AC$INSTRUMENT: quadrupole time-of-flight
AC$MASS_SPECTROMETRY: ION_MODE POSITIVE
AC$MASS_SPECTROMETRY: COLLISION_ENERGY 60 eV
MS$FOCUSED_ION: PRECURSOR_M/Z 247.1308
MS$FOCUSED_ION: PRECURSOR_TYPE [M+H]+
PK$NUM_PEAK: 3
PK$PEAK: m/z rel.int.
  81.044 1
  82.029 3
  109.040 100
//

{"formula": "C11H14N6O", "groups": "amide; pyrazole", "smiles": "[nH]1nc(NC(=O)c2ccnn2C)nc1C1CCC1"}
